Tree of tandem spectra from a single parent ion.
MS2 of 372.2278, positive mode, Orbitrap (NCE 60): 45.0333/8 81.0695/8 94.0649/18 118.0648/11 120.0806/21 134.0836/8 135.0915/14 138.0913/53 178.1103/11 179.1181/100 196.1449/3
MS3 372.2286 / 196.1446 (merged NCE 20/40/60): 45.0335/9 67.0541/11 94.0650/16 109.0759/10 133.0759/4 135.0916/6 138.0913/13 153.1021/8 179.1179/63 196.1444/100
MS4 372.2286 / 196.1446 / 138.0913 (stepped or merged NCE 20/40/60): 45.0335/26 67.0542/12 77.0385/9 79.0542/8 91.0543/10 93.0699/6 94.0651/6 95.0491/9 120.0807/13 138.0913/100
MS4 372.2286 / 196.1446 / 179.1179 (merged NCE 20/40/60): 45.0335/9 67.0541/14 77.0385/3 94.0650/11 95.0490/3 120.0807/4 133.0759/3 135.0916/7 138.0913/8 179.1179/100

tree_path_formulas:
C21H30N3O3+, minus C11H12O2 gives C10H18N3O+, minus C2H6N2 gives C8H12NO+
C21H30N3O3+, minus C11H12O2 gives C10H18N3O+, minus H3N gives C10H15N2O+
{"adduct": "[M+H]+", "formula": "C21H29N3O3", "smiles": "Cc1nc2c(n1CCO)CCC(NC(=O)Cc1cccc(OC(C)C)c1)C2"}
